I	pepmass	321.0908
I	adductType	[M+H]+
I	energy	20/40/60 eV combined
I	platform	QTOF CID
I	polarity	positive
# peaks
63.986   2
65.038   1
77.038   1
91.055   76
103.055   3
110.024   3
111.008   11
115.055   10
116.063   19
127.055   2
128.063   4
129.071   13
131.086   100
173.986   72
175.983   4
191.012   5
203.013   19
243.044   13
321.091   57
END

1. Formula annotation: C15H16N2O4S
2. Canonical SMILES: NS(=O)(=O)c1ccc(C(=O)N2CCCC2c2ccccc2)o1
3. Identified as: 5-(2-phenylpyrrolidine-1-carbonyl)furan-2-sulfonamide
